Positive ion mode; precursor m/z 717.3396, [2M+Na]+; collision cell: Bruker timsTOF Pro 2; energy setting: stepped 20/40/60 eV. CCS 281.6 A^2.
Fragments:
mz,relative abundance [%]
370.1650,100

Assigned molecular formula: C20H21N5O. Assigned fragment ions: 370.1650 C20H21N5NaO+.
